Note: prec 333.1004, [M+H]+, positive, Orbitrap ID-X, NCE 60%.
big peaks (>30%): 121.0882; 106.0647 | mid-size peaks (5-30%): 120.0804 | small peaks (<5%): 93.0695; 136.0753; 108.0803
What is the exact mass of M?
332.0943
Formula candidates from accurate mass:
C9H19Cl2FN6O2 (+0.2 ppm), C13H18FN2O5P (-1.8 ppm), C13H21ClF3O2P (+3.4 ppm), C15H16N4O3S (-3.6 ppm); 37 CHNOPSFCl formulas within 5 ppm
From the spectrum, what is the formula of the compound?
C15H16N4O3S
Give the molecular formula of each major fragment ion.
121.0882 C8H11N+, 120.0804 C8H10N+, 106.0647 C7H8N+
Deduced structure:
Cc1ccc(NS(=O)(=O)c2cc3c(=O)n(C)ncn3c2)cc1C
Putative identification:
N-(3,4-DIMETHYLPHENYL)-2-METHYL-1-OXO-1H,2H-PYRROLO[1,2-D][1,2,4]TRIAZINE-7-SULFONAMIDE
